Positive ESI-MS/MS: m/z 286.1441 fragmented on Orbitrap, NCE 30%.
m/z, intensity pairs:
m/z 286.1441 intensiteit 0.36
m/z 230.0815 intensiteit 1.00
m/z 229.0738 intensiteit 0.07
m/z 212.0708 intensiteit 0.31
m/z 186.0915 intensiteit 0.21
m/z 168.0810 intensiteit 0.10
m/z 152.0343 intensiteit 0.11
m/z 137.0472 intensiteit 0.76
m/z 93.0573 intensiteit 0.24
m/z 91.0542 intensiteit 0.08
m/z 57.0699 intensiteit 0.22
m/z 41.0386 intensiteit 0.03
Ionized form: [M+H]+
Determine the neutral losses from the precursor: C4H8 (butene) to 230.0815
Elemental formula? C17H19NO3
Suggested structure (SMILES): CCCCNc1cc(C(=O)O)ccc1Oc1ccccc1
